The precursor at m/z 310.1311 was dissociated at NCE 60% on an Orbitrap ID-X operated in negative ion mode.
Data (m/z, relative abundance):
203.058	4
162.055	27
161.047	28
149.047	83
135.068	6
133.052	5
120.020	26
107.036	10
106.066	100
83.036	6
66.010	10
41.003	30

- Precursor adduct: [M-H]-
- Candidate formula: C16H17N5O2
- Output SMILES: Cc1ccc(NC(=O)CCc2c(C)nc3nc[nH]n3c2=O)cc1
